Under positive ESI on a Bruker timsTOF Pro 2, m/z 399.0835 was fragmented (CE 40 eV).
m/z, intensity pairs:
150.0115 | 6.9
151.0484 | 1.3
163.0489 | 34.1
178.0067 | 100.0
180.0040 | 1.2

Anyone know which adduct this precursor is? [M+H]+. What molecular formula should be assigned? C17H14ClF3N4O2. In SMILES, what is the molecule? Cc1onc(-c2ccccc2Cl)c1C(=O)NCc1nccn1CC(F)(F)F. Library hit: 3-(2-chlorophenyl)-5-methyl-N-{[1-(2,2,2-trifluoroethyl)-1H-imidazol-2-yl]methyl}-1,2-oxazole-4-carboxamide.
